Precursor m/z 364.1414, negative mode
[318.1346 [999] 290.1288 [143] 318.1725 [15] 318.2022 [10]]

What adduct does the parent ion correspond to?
[M+HCOO]-
What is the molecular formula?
C18H17N5O
Which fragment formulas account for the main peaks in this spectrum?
318.1346 C18H16N5O-
What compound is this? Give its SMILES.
COc1ccc(-n2nnnc2-c2c[nH]c3c(C)c(C)ccc23)cc1
Instrument:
Orbitrap ID-X
Collision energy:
15% (normalized)
